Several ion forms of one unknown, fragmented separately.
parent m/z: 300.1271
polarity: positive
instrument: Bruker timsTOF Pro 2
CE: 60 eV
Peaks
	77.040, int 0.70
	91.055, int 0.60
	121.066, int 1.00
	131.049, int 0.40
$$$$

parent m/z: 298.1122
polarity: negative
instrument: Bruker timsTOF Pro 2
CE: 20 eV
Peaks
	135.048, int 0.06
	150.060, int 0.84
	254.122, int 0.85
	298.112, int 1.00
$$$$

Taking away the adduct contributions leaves 299.1198 from 300.1271 as [M+H]+, 299.1195 from 298.1122 as [M-H]-.
MolecularFormula:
C14H21NO4S
What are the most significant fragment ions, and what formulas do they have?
from the [M+H]+ precursor, 131.049 C9H7O+, 121.066 C8H9O+, 91.055 C7H7+, 77.040 C6H5+
Give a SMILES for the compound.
Cc1cc(CNS(=O)(=O)CC(C)(C)C)ccc1C(=O)O
